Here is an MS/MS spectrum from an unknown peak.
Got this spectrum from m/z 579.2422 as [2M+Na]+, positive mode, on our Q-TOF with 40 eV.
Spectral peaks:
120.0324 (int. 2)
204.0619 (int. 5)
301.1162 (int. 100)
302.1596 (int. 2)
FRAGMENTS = 301.1162 C14H18N2NaO4+
FORMULA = C14H18N2O4
RDBE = 7
SMILES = CC(C)Oc1cccnc1C(=O)N1CCC(C(=O)O)C1
